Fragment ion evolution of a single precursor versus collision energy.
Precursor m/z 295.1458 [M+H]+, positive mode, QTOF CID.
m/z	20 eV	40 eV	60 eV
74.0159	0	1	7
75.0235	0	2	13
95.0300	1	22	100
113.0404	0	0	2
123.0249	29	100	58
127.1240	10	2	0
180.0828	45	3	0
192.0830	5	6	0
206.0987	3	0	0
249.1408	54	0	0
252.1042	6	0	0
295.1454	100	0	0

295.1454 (C15H20FN2O3+) dominates at low energy and 95.0300 (C6H4F+) at high energy.
- Propose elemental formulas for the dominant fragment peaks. 249.1408 C14H18FN2O+, 180.0828 C10H11FNO+, 123.0249 C7H4FO+, 95.0300 C6H4F+
- Candidate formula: C15H19FN2O3
- Annotation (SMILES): CC(C(=O)O)N1CCCN(C(=O)c2ccc(F)cc2)CC1
